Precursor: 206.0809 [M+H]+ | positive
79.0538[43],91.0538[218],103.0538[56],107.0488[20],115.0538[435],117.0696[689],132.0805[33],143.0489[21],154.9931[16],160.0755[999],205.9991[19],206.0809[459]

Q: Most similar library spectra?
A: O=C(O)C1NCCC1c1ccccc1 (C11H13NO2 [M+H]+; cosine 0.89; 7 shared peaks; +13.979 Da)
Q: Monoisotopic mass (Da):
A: 205.0739
Q: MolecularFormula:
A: C11H11NO3
Q: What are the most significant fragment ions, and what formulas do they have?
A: 160.0755 C10H10NO+; 117.0696 C9H9+; 115.0538 C9H7+; 103.0538 C8H7+; 91.0538 C7H7+
Q: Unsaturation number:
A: 7
Q: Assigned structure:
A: O=C1CC(C(=O)O)(c2ccccc2)CN1
Q: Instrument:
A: Orbitrap ID-X
Q: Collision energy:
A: NCE 20/30/60 merged
